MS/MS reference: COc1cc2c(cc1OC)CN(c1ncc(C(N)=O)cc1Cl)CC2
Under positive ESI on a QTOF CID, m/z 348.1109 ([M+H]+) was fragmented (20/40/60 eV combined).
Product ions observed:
Mass,rel_int
103.054,8
131.049,12
146.073,25
162.068,25
165.091,19
177.092,28
184.028,24
348.111,100
Ion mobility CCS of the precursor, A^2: 183.8
